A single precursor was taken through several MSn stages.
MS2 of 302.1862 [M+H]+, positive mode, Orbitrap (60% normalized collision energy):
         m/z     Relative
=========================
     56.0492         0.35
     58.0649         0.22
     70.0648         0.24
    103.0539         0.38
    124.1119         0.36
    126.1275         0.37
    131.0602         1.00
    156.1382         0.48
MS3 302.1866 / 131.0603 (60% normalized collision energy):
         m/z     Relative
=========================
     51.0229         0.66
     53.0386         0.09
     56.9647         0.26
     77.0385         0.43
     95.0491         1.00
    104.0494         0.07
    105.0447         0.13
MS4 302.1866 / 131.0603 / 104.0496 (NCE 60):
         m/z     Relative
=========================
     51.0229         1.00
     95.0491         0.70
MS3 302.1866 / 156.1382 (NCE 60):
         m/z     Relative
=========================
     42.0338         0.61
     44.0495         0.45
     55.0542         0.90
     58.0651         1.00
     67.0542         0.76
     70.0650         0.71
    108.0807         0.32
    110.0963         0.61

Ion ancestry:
C17H24N3O2+, minus C9H17NO2 gives C8H7N2+, minus CHN gives C7H6N+
C17H24N3O2+, minus C8H6N2O gives C9H18NO+
Formula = C17H23N3O2
Smiles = c1ccc2nn(CC(=O)N3CCC(CC)(CO)CC3)cc2c1
